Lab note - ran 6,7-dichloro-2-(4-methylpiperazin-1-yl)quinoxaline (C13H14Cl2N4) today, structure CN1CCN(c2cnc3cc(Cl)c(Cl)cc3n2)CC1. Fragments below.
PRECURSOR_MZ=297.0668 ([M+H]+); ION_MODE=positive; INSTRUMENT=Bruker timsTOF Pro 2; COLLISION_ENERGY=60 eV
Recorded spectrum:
1) 196.9669,"100"
2) 133.9792,"66"
3) 169.9560,"61"
4) 197.9634,"53"
5) 178.0296,"25"
6) 212.9978,"17"
